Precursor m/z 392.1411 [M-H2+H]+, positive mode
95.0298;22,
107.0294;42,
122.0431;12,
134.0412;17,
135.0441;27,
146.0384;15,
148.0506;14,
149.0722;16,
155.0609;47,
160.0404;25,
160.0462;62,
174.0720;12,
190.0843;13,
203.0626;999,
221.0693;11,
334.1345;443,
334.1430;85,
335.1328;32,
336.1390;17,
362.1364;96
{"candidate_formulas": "C15H25F5NO3P (+0.6 ppm), C22H20FN3O3 (+1.5 ppm), C12H27ClF2N5O3P (-3.4 ppm), C16H28ClF4NOS (-5.5 ppm); 121 CHNOPSFCl formulas within 10 ppm", "formula": "C22H20FN3O3", "fragments": "334.1345 C20H17FN3O+, 203.0626 C11H8FN2O+, 155.0609 C10H7N2+", "smiles": "COC(=O)C1Cc2ccccc2CN1C(=O)c1cc(C)n(-c2cccc(F)c2)n1", "instrument": "Bruker timsTOF Pro 2", "collision_energy": "20/40/60 eV combined", "ccs": "190.1"}
